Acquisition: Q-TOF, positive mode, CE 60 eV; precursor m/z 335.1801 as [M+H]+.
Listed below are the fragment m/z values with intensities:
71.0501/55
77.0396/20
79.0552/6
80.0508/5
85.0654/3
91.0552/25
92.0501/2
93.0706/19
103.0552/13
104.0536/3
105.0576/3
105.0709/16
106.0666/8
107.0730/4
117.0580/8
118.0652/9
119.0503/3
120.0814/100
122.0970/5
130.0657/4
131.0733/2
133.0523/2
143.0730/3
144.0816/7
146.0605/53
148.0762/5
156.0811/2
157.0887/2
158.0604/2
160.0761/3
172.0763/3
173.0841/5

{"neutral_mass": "334.1715", "precursor_ion": "C18H27N2O2S+", "fragments": "146.0605 C9H8NO+, 120.0814 C8H10N+, 105.0709 C8H9+, 103.0552 C8H7+, 93.0706 C7H9+, 91.0552 C7H7+, 77.0396 C6H5+, 71.0501 C4H7O+", "diagnostic_ions": "91.0552 = benzyl/tropylium; 77.0396 = phenyl", "formula": "C18H26N2O2S", "rdbe": "7", "groups": "amide; tertiary amine; thioether; benzene ring", "smiles": "Cc1ccc(CN2CCSCC2)cc1NC(=O)CC1CCCO1"}
